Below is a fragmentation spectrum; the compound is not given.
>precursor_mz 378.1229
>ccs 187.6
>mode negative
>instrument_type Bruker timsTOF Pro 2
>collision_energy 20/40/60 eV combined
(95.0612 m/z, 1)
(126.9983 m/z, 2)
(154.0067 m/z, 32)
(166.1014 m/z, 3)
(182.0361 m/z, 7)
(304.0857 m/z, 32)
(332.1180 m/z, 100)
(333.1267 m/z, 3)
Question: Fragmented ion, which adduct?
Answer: [M+HCOO]-
Question: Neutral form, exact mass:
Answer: 333.1244
Question: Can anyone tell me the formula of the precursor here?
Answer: C18H21ClN3O4-
Question: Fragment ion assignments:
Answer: 332.1180 C17H19ClN3O2-; 304.0857 C15H15ClN3O2-; 154.0067 C7H5ClNO-
Question: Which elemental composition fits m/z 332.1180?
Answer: C17H19ClN3O2-
Question: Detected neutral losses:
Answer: CH2O2 (formic acid from the adduct) to 332.1180
Question: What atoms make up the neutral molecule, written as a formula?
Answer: C17H20ClN3O2
Question: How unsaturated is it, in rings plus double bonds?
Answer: 9
Question: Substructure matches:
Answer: amide; benzene ring; pyrazole; aryl chloride
Question: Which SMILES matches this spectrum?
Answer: C(CC(=O)NC1CCOc2c(Cl)cccc21)c1cnn(C)c1C
